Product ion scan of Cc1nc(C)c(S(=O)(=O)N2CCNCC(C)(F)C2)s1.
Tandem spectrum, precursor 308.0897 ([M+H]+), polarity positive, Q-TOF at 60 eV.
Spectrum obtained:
68.050 278 C4H6N+
70.066 394 C4H8N+
70.996 999
82.066 449 C5H8N+
84.081 410 C5H10N+
97.076 623 C5H9N2+
111.092 363 C6H11N2+
114.038 339 C5H8NS+
CCS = 165.9
